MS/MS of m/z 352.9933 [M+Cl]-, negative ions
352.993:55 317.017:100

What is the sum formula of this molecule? C15H11ClN2O2S
Note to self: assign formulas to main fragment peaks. 317.017 C15H10ClN2O2S-
Structure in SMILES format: O=C(NCc1cncc(-c2ccoc2)c1)c1ccc(Cl)s1
Which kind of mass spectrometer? Orbitrap ID-X
Which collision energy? 15% (normalized)
